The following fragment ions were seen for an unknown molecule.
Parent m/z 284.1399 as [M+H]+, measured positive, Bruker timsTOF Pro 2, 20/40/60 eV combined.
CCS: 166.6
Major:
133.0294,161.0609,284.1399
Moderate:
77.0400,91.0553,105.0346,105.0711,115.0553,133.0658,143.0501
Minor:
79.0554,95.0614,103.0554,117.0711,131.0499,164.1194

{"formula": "C16H17N3O2", "smiles": "O=C(c1ccccc1OC1CC1)N1CC(n2ccnc2)C1"}
